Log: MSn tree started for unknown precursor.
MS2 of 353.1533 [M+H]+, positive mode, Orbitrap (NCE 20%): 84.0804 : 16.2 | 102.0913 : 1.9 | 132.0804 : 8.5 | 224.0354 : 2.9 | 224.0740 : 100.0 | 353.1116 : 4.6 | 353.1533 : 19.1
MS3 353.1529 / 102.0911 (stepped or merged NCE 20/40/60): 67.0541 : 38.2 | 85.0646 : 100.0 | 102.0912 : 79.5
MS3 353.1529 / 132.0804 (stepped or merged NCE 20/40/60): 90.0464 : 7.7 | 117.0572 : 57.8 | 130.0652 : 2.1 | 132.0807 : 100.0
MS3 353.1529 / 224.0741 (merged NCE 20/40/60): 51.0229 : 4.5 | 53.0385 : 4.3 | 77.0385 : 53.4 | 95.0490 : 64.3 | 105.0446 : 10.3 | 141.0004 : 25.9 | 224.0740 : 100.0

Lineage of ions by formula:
C17H25N2O4S+, minus C12H13NO3S gives C5H12NO+
C17H25N2O4S+, minus C8H15NO4S gives C9H10N+
C17H25N2O4S+, minus C6H11NO2 gives C11H14NO2S+
formula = C17H24N2O4S
smiles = O=C(NCC1CCCO1)C1CCCCN1S(=O)(=O)c1ccccc1
